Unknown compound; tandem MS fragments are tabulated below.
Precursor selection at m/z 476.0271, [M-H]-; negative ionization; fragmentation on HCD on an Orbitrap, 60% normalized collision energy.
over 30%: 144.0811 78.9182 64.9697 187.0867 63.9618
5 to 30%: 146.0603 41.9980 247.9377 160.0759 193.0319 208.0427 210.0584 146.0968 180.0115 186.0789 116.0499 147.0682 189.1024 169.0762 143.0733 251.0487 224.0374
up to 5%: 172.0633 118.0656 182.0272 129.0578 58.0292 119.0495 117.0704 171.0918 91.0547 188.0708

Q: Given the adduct [M-H]-, what is the neutral mass? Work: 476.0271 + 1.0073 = 477.0344 Da.
The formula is C20H20BrN3O4S (-3.0 ppm, RDBE 12).
Fragment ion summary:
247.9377 C7H7BrNO2S-, loss of C13H12N2O2
210.0584 C10H12NO2S-, loss of C10H7BrN2O2
208.0427 C10H10NO2S-, loss of C10H9BrN2O2
187.0867 C11H11N2O-, loss of C9H8BrNO3S
144.0811 C10H10N-, loss of C10H9BrN2O4S
78.9182 Br-, loss of C20H19N3O4S; bromide
64.9697 HO2S-, loss of C20H18BrN3O2
63.9618 O2S-, loss of C20H19BrN3O2
41.9980 CNO-, loss of C19H19BrN2O3S; cyanate
Portions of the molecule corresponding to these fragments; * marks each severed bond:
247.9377 *S(=O)(=O)NCc1ccc(Br)cc1
187.0867 *Nc1onc(C)c1-c1ccc(C)c(*)c1
Output: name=N-[4-(3-{[(4-BROMOPHENYL)METHYL]SULFAMOYL}-4-METHYLPHENYL)-3-METHYL-1,2-OXAZOL-5-YL]ACETAMIDE; formula=C20H20BrN3O4S; smiles=CC(=O)Nc1onc(C)c1-c1ccc(C)c(S(=O)(=O)NCc2ccc(Br)cc2)c1
